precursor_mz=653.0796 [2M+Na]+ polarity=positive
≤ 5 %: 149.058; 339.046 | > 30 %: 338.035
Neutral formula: C12H14ClN3O3S. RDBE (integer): 7. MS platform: Bruker timsTOF Pro 2. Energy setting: 40 eV. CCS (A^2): 247.6.
